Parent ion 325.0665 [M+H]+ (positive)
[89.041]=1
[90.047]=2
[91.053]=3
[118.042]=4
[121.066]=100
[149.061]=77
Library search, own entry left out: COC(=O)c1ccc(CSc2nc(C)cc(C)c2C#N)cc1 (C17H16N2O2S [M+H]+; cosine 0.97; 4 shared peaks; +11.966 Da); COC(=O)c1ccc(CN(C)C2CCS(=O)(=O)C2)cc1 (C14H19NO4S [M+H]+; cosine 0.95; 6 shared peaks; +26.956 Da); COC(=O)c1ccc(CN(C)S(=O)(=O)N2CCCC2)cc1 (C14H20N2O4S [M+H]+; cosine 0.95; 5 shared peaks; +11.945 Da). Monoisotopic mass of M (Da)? 324.0580. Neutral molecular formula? C14H13FN2O4S. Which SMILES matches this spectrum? COC(=O)c1ccc(CS(=O)(=O)Nc2ncccc2F)cc1. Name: methyl 4-{[(3-fluoropyridin-2-yl)sulfamoyl]methyl}benzoate. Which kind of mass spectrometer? Bruker timsTOF Pro 2. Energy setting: 40 eV.
